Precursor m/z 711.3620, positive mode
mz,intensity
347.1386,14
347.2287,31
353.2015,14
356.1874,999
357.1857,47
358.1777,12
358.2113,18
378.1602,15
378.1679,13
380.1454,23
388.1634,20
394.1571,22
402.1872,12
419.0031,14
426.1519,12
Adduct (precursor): [2M+H]+
If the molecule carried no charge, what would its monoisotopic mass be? 355.1784
What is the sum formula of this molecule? C21H25NO4
Annotate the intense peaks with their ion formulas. 356.1874 C21H26NO4+
Instrument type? Bruker timsTOF Pro 2
Energy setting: 20 eV
Collision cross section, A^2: 266.2
